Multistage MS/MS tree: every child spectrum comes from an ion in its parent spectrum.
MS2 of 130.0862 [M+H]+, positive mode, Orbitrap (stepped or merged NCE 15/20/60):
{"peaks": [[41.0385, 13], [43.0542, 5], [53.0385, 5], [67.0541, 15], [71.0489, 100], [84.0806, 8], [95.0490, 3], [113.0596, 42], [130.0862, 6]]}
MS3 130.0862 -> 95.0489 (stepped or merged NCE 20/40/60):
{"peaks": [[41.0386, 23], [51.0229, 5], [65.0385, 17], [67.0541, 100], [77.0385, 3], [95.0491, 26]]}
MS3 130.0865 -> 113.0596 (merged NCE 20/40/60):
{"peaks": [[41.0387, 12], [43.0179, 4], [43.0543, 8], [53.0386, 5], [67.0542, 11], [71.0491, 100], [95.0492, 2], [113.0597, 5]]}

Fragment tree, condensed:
C6H12NO2+ -(H5NO)-> C6H7O+
C6H12NO2+ -(H3N)-> C6H9O2+
Which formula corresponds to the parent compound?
C6H11NO2
Compound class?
Organic acids and derivatives > Carboxylic acids and derivatives > Amino acids, peptides, and analogues
Report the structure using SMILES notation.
C=CC(N)CCC(=O)O
What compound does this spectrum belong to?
vigabatrin
